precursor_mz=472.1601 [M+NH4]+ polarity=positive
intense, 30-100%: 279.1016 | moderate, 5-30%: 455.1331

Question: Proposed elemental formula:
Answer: C24H22O9
Question: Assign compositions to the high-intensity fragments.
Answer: 455.1331 C24H23O9+, 279.1016 C18H15O3+
Question: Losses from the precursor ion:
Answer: H3N (ammonia from the adduct) to 455.1331
Question: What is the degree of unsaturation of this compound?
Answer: 14
Question: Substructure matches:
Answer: carboxylic acid, phenol, alcohol, glycoside, benzene ring
Question: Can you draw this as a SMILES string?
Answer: O=C(O)C1OC(Oc2c(-c3ccccc3)cc(O)c(-c3ccccc3)c2O)C(O)C(O)C1O
Question: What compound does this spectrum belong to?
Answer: Echoside C
Question: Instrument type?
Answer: Orbitrap ID-X
Question: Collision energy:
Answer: NCE 15%
